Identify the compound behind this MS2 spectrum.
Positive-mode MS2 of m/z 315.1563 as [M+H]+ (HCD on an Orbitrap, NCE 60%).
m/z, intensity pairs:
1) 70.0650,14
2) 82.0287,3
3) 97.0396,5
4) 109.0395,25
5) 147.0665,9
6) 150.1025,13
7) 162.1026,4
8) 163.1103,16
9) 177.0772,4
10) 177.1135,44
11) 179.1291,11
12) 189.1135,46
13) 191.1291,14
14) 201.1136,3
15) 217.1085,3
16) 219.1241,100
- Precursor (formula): C15H19N6O2+
- Assign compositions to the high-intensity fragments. 219.1241 C11H15N4O+, 189.1135 C10H13N4+, 177.1135 C9H13N4+, 163.1103 C9H13N3+, 109.0395 C5H5N2O+
- Which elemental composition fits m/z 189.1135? C10H13N4+
- Neutral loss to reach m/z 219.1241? C4H4N2O
- Which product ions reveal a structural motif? 70.0650 = pyrrolinium (proline/pyrrolidine immonium)
- Assigned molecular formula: C15H18N6O2
- Functional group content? amide; aniline nitrogen; pyrrolidine; pyrimidine
- Please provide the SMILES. O=C(COc1ncccn1)NCc1nccc(N2CCCC2)n1
